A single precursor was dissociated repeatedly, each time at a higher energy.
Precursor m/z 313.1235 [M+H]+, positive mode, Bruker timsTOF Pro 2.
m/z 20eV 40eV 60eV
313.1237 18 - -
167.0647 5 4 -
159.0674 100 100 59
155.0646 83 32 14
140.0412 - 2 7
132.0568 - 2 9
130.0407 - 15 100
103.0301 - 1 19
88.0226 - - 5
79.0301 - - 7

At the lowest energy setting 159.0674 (C8H7N4+) is the base peak; at the highest, 130.0407 (C7H4N3+) is.
Assign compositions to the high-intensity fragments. 159.0674 C8H7N4+; 155.0646 C7H11N2S+; 130.0407 C7H4N3+. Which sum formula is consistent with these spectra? C15H16N6S. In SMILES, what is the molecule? c1cnc2ccc(N3CCc4nc(N(C)C)sc4C3)nc2n1.
